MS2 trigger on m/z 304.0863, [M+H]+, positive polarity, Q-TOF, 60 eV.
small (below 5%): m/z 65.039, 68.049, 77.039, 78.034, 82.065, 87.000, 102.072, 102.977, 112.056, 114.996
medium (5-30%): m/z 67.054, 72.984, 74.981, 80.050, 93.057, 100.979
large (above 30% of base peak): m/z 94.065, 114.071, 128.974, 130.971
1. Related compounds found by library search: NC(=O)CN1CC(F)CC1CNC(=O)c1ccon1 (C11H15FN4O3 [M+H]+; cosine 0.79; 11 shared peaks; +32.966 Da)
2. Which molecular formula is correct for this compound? C12H15ClFN3O3
3. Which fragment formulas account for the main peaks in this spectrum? 128.974 C5H2ClO2+; 114.071 C6H9FN+; 100.979 C4H2ClO+; 94.065 C6H8N+; 93.057 C6H7N+; 80.050 C5H6N+; 72.984 C3H2Cl+; 67.054 C5H7+
4. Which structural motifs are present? amide; tertiary amine; pyrrolidine; furan; aryl chloride
5. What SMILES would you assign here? NC(=O)CN1CC(F)CC1CNC(=O)c1ccc(Cl)o1
